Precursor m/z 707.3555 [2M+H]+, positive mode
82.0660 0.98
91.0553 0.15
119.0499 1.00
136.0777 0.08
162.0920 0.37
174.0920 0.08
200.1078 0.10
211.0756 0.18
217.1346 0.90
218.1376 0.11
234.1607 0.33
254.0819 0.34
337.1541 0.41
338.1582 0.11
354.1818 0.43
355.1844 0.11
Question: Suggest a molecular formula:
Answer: C20H23N3O3
Question: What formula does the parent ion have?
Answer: C40H47N6O6+
Question: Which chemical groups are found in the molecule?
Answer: amide; primary amine; benzene ring; piperidine
Question: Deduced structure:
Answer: NC(=O)c1ccccc1OCc1cccc(C(=O)N2CCC(N)CC2)c1
Question: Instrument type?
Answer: Bruker timsTOF Pro 2
Question: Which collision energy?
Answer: 60 eV
Question: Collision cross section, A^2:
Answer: 260.2
